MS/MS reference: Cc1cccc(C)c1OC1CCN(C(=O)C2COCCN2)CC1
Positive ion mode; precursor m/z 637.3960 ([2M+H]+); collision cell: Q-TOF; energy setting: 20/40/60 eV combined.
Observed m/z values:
84.081 9 C5H10N+
86.060 32 C4H8NO+
206.155 29 C13H20NO+
319.202 100 C18H27N2O3+
Collision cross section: 254.2
